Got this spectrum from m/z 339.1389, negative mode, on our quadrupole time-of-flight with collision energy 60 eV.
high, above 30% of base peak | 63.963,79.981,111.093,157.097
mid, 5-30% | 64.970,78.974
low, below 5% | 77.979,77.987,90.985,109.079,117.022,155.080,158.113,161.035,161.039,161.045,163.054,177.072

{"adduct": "[M-H]-", "formula": "C16H24N2O4S", "rdbe": "6", "smiles": "Cc1cccc(C)c1CS(=O)(=O)NC1CCN(CC(=O)O)CC1", "name": "2-{4-[(2,6-dimethylphenyl)methanesulfonamido]piperidin-1-yl}acetic acid"}
